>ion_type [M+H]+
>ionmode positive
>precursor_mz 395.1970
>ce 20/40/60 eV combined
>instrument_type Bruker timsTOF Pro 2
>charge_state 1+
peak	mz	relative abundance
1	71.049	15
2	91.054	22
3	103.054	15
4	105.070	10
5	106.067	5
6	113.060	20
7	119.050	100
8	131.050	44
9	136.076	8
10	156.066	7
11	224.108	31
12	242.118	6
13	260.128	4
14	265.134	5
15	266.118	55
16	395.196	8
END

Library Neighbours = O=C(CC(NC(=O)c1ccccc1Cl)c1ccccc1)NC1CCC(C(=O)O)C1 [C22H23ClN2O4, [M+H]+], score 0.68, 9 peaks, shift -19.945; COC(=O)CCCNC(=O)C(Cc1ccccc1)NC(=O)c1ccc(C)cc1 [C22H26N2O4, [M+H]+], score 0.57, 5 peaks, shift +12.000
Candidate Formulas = C23H26N2O4 (+1.2 ppm), C19H33F2O2PS (-2.5 ppm), C17H28F2N2O6 (-4.6 ppm), C13H28Cl2N10 (+5.5 ppm), C18H32F2N2OS2 (-6.8 ppm); 89 CHNOPSFCl formulas within 10 ppm
Formula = C23H26N2O4
Smiles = c1ccccc1C(CC(=O)NC1(CC(=O)O)CCC1)NC(=O)c1ccc(C)cc1
